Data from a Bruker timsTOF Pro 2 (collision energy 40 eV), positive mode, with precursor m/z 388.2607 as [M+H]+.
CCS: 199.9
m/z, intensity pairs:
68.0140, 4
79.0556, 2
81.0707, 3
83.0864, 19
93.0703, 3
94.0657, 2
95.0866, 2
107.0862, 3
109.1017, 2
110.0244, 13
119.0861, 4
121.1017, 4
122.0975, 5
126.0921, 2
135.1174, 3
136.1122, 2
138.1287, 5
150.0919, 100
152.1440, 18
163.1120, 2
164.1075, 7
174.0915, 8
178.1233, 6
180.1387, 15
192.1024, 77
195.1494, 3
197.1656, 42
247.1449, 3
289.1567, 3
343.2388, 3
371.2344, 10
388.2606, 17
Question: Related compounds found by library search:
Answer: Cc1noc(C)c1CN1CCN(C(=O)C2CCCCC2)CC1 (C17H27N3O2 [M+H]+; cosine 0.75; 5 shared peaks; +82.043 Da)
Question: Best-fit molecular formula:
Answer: C22H33N3O3
Question: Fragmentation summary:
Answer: 371.2344 C22H31N2O3+, 197.1656 C11H21N2O+, 192.1024 C11H14NO2+, 180.1387 C11H18NO+, 152.1440 C10H18N+, 150.0919 C9H12NO+, 110.0244 C5H4NO2+, 83.0864 C6H11+
Question: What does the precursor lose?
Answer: H3N (ammonia) to 371.2344
Question: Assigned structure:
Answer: Cc1onc(C2CCCCC2)c1C(=O)N1CCC2CC(CC(N)=O)CCC2C1
Question: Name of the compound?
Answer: 2-[2-(3-cyclohexyl-5-methyl-1,2-oxazole-4-carbonyl)-decahydroisoquinolin-6-yl]acetamide
